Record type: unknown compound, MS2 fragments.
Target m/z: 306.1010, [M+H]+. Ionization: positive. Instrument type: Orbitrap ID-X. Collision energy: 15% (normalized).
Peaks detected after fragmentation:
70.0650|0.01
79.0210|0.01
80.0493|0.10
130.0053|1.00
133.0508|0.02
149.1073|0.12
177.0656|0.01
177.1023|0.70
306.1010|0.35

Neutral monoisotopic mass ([M+H]+): 306.1010 - 1.0073 = 305.0937 Da
25 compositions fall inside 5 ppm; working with C15H16ClN3O2 (+2.0 ppm; RDBE 9).
Peak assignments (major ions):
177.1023 C10H13N2O+, loss of C5H4ClNO
149.1073 C9H13N2+, loss of C6H4ClNO2
130.0053 C5H5ClNO+, loss of C10H12N2O
80.0493 C5H6N+, loss of C10H11ClN2O2
Spectrum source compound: O=C(Cn1cccc1)N1CCC(Oc2ccncc2Cl)C1, C15H16ClN3O2.
